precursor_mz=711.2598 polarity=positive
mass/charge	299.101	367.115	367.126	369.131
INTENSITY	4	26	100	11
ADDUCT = [2M+Na]+
FORMULA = C16H19F3N2O3
NAME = N-[3-(ethoxymethyl)phenyl]-5-oxo-1-(2,2,2-trifluoroethyl)pyrrolidine-3-carboxamide
SMILES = CCOCc1cccc(NC(=O)C2CC(=O)N(CC(F)(F)F)C2)c1
INSTRUMENT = Bruker timsTOF Pro 2
COLLISION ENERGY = 40 eV
CCS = 238.9
